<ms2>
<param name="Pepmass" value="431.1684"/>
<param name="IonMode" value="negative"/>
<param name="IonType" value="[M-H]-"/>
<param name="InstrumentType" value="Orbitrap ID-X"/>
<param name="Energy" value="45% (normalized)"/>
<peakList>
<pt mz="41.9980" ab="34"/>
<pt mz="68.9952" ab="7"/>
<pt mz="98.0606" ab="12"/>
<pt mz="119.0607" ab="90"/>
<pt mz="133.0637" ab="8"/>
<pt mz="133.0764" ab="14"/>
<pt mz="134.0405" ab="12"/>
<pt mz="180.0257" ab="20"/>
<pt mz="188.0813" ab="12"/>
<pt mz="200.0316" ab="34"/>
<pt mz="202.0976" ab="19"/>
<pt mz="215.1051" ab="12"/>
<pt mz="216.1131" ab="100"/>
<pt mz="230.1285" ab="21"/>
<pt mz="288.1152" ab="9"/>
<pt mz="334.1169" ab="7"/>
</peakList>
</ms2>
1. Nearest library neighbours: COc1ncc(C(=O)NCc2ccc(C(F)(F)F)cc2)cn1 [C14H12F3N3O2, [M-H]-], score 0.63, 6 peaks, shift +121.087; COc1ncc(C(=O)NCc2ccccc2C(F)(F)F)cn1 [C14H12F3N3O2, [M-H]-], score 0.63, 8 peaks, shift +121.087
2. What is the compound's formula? C22H23F3N4O2
3. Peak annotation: 230.1285 C13H16N3O-, 216.1131 C12H14N3O-, 202.0976 C11H12N3O-, 119.0607 C7H7N2-, 41.9980 CNO-
4. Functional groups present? amide; benzene ring; trifluoromethyl
5. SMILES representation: c1(-c2cc(C)n(CC(=O)NCc3ccccc3C(F)(F)F)c2C)nnc(C2CCC2)o1
